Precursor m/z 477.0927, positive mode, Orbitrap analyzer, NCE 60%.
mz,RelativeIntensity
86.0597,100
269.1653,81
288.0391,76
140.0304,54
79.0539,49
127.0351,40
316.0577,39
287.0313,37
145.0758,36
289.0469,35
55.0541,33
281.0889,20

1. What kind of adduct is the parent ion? [M+H]+
2. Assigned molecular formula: C25H15ClF2N4O2
3. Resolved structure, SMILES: O=C(O)c1ccc(Nc2ncc3c(n2)-c2ccc(Cl)cc2C(c2c(F)cccc2F)=NC3)cc1
